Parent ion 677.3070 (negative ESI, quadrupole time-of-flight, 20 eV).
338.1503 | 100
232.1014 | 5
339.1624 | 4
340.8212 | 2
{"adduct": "[2M-H]-", "neutral_mass": "339.1583", "formula": "C19H21N3O3", "fragments": "338.1503 C19H20N3O3-", "name": "N-[4-(hydroxymethyl)pyridin-3-yl]-5-oxo-1-(2-phenylethyl)pyrrolidine-3-carboxamide", "smiles": "O=C(Nc1cnccc1CO)C1CC(=O)N(CCc2ccccc2)C1"}
